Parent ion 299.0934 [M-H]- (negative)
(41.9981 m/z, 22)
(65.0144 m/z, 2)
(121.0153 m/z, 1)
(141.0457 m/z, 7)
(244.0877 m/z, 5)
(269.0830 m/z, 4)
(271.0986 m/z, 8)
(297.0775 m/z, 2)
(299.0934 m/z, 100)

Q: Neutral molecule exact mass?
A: 300.1011
Q: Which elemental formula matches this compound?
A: C18H12N4O
Q: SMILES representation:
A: O=c1ncnc2[nH]c(-c3ccccc3)c(-c3ccccc3)nc1-2
Q: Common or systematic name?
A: 6,7-diphenylpteridin-4-ol
Q: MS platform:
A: Orbitrap ID-X, MSn scans merged into one pseudo-MS2
Q: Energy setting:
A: NCE 20/40/60/75 merged
